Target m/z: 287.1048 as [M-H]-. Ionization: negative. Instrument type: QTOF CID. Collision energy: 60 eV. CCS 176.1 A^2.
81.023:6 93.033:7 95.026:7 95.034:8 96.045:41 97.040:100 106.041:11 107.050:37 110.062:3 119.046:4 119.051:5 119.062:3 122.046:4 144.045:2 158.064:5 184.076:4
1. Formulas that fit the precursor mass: C8H22ClN4O3P (+0.9 ppm), C15H16N2O4 (+3.7 ppm), C9H18F2N2O6 (-4.2 ppm), C11H20F3O3P (+6.5 ppm), C10H16F4N2O3 (+8.2 ppm); 37 CHNOPSFCl formulas within 10 ppm
2. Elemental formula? C15H16N2O4
3. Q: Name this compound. 2-[(2-methyl-2,3,4,5-tetrahydro-1,4-benzoxazepin-4-yl)methyl]-1,3-oxazole-4-carboxylic acid
4. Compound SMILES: CC1CN(Cc2nc(C(=O)O)co2)Cc2ccccc2O1
